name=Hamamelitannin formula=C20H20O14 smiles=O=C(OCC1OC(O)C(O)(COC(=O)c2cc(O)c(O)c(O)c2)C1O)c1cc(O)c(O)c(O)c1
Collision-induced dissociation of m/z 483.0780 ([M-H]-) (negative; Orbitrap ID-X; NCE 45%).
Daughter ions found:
125.0237 Th, 14 (C6H5O3-) | 169.0133 Th, 100 (C7H5O5-) | 241.0345 Th, 15 (C10H9O7-) | 313.0557 Th, 3 (C13H13O9-)
